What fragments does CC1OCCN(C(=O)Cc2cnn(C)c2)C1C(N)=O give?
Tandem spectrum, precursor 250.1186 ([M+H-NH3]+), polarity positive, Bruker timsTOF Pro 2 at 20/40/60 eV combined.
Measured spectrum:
82.0660 | 6%; 95.0612 | 81%; 100.0766 | 100%; 123.0559 | 8%; 222.1243 | 56%; 250.1197 | 3%
CCS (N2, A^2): 152.2
